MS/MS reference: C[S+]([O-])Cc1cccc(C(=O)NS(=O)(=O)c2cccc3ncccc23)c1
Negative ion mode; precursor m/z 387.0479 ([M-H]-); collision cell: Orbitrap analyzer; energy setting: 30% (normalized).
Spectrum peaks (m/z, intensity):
strong (>30%): 324.0569 [C17H12N2O3S-]
medium (5-30%): 63.9619 [O2S-] 144.0449 260.0949
